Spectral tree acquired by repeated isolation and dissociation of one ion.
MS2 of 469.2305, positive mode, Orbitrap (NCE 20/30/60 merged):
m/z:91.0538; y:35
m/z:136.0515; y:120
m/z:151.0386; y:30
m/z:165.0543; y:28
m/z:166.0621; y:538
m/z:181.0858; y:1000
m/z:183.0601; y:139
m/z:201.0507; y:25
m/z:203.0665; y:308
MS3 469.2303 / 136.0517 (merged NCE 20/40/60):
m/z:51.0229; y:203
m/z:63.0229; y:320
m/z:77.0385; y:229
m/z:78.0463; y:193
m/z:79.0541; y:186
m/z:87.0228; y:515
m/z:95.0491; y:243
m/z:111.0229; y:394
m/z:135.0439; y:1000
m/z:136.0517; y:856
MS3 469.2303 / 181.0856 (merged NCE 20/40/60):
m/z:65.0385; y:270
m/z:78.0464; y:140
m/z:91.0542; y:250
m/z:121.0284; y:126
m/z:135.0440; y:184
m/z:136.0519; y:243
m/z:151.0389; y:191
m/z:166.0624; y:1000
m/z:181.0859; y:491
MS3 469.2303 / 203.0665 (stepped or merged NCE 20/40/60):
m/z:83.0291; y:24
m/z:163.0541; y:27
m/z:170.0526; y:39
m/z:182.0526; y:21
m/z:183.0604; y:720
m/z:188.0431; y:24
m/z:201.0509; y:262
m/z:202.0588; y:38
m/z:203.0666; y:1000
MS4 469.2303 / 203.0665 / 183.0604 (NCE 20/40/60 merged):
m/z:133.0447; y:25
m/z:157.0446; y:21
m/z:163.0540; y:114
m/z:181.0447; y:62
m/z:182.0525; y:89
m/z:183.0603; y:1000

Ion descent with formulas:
C27H31F2N2O3+, minus C19H23F2N2O gives C8H8O2+
C27H31F2N2O3+, minus C17H18F2N2 gives C10H13O3+
C27H31F2N2O3+, minus C14H22N2O3 gives C13H9F2+, minus FH gives C13H8F+
- Adduct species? [M+H]+
- What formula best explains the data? C27H30F2N2O3
- Annotated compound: lomerizine
- Resolved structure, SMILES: COc1ccc(CN2CCN(C(c3ccc(F)cc3)c3ccc(F)cc3)CC2)c(OC)c1OC
